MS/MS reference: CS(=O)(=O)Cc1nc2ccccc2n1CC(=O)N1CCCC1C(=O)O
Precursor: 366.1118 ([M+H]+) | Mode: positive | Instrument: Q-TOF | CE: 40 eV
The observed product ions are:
intense, > 30 %: 146.085
moderate, 5–30 %: 128.071,131.061,133.077,145.076
faint, ≤ 5 %: 127.063
CCS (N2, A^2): 180.1
